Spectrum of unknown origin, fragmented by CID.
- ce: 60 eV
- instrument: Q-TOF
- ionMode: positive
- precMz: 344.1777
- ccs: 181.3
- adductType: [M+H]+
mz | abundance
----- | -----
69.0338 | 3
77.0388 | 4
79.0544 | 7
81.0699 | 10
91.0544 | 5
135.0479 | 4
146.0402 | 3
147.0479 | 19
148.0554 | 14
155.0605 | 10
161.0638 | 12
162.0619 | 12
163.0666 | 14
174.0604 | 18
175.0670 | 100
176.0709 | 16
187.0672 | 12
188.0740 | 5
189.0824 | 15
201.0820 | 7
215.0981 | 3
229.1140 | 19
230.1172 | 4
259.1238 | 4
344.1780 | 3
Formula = C19H22FN3O2
Smiles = NC(=O)C1CCOC1C1CCN(c2ccnc3cc(F)ccc23)CC1
